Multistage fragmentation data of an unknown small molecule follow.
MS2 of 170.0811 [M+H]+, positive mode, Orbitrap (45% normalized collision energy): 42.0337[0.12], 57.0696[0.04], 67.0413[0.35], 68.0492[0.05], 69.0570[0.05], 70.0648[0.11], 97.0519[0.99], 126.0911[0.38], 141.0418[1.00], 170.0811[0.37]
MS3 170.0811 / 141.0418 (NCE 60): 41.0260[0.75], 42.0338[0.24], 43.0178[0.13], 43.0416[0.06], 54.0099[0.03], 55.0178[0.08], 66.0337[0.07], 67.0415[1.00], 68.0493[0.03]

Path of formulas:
C8H12NO3+, minus C2H5 gives C6H7NO3+
Formula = C8H11NO3
Smiles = CCCc1nc(C)c(C(=O)O)o1
Name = 4-methyl-2-propyl-1,3-oxazole-5-carboxylic acid
